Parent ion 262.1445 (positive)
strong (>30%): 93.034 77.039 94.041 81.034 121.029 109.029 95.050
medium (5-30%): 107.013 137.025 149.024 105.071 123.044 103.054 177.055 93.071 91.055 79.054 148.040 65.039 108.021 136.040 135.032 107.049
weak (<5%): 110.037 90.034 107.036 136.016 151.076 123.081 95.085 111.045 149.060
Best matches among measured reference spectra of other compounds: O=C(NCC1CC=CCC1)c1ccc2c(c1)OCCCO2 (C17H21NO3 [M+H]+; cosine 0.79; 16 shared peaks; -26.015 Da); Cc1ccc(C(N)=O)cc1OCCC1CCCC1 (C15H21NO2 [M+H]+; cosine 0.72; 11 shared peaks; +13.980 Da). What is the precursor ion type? [M+H]+. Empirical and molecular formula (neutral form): C15H19NO3. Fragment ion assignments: 121.029 C7H5O2+; 109.029 C6H5O2+; 107.013 C6H3O2+; 95.050 C6H7O+; 94.041 C6H6O+; 93.034 C6H5O+; 81.034 C5H5O+; 77.039 C6H5+. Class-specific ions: 77.039 = phenyl. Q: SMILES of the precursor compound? O=C(NC1CCCC1)c1ccc2c(c1)OCCCO2. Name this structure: N-cyclopentyl-3,4-dihydro-2H-1,5-benzodioxepine-7-carboxamide. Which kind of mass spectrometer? Bruker timsTOF Pro 2. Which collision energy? 60 eV. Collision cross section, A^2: 163.7.
